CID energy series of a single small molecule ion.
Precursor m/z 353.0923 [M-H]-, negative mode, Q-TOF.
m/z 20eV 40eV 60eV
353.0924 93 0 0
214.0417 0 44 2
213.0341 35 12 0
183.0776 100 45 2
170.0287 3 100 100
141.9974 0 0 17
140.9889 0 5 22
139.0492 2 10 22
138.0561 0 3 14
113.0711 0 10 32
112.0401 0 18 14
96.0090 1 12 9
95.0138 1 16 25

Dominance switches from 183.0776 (C8H11N2O3-) to 170.0287 (C7H8NO2S-) across the collision energy range.
fragments: 213.0341 C8H9N2O3S-, 183.0776 C8H11N2O3-, 170.0287 C7H8NO2S-, 141.9974 C5H4NO2S-, 138.0561 C7H8NO2-, 113.0711 C5H9N2O-, 112.0401 C5H6NO2-, 96.0090 C4H2NO2-
formula: C14H18N4O5S
smiles: C(C)N(C(=O)CSCC(=O)Nc1cc(C)on1)C1CC(=O)NC1=O
name: N-(2,5-dioxopyrrolidin-3-yl)-N-ethyl-2-({[(5-methyl-1,2-oxazol-3-yl)carbamoyl]methyl}sulfanyl)acetamide
